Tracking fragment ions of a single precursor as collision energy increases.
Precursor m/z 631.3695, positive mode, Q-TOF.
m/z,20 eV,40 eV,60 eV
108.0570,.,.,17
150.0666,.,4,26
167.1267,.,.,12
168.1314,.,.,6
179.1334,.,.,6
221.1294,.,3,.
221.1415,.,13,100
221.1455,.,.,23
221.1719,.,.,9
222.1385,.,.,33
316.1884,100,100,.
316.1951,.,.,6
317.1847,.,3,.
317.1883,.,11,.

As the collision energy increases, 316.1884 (C15H22N7O+) gives way to 221.1415 (C11H17N4O+) as the dominant ion.
ADDUCT: [2M+H]+
FORMULA: C15H21N7O
SMILES: CC(C)c1nnc2n1CCN(C(=O)CCNc1ncccn1)C2
